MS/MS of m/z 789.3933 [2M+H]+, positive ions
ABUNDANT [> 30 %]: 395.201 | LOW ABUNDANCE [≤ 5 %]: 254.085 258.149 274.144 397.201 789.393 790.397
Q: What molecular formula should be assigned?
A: C20H30N2O4S
Q: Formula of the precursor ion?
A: C40H61N4O8S2+
Q: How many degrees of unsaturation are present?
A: 7
Q: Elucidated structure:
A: CCN(CC)S(=O)(=O)c1ccc(C)c(C(=O)N2CCC3(CCCOC3)C2)c1
Q: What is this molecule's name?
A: N,N-diethyl-4-methyl-3-{7-oxa-2-azaspiro[4.5]decane-2-carbonyl}benzene-1-sulfonamide
Q: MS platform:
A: Bruker timsTOF Pro 2
Q: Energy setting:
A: 20/40/60 eV combined
Q: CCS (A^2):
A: 268.3
